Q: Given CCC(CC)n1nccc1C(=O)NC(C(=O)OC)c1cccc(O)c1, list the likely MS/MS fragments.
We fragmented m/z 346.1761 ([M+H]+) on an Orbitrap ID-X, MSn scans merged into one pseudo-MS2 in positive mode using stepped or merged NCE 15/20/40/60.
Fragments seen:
# MAJOR
95.024 122.060 137.060 216.077 276.098
# MODERATE
95.049 113.034 165.055 244.072
# MINOR
40.018 65.038 81.070 91.054 107.049 109.065 111.044 121.028 346.176
